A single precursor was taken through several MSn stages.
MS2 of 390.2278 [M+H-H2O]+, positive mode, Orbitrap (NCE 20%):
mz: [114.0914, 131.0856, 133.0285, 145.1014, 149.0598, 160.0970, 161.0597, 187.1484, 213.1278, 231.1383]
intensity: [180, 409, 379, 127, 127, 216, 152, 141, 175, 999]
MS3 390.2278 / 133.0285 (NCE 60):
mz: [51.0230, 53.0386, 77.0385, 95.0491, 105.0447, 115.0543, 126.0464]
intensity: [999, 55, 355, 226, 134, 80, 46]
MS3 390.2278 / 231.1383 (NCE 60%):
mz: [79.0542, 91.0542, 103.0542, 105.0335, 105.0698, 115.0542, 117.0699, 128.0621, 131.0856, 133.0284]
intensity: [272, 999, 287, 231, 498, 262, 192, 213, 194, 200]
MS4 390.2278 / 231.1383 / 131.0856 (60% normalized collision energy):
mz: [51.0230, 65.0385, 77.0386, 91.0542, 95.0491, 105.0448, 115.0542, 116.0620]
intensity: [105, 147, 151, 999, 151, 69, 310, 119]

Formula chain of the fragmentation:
C22H32NO5+, minus C14H27NO3 gives C8H5O2+
C22H32NO5+, minus C7H13NO3 gives C15H19O2+, minus C5H8O2 gives C10H11+
Formula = C22H33NO6
Smiles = CC(=O)NC(C(=O)OC1CCC(C)(C)C2CC=C3C(=O)OCC3(O)C12C)C(C)C
Name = Berkedrimane B
Reported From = Penicillium solitum
